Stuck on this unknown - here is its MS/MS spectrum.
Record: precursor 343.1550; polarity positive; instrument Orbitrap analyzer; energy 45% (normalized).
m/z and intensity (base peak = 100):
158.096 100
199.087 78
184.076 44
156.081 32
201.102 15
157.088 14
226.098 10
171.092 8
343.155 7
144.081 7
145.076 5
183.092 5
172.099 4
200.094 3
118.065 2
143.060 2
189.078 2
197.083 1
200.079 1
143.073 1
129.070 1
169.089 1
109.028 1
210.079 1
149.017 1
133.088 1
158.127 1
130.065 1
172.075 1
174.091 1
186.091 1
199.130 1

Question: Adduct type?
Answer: [M+H]+
Question: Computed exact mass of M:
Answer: 342.1481
Question: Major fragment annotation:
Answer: 226.098 C13H12N3O+, 201.102 C12H13N2O+, 199.087 C12H11N2O+, 184.076 C12H10NO+, 171.092 C11H11N2+, 158.096 C11H12N+, 157.088 C11H11N+, 156.081 C11H10N+
Question: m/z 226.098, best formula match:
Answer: C13H12N3O+
Question: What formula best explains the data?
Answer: C21H18N4O
Question: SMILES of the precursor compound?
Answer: Cc1ccc2nc(C)c(C(=O)NN=Cc3c[nH]c4ccccc34)cc2c1
